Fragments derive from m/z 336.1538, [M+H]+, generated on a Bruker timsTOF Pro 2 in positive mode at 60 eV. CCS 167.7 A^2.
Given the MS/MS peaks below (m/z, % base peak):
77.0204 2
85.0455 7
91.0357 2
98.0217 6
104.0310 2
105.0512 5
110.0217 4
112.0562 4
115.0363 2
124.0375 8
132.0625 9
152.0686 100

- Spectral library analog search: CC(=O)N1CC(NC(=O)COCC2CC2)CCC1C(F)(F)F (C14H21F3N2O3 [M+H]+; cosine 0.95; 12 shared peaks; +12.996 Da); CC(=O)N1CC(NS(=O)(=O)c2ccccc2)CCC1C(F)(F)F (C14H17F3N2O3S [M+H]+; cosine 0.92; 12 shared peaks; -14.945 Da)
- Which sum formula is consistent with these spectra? C14H20F3N3O3
- Interpreted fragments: 152.0686 C6H9F3N+; 132.0625 C6H8F2N+; 124.0375 C4H5F3N+
- Suggested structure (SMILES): CC(=O)N1CC(C(=O)NC2CCC(C(F)(F)F)N(C(C)=O)C2)C1
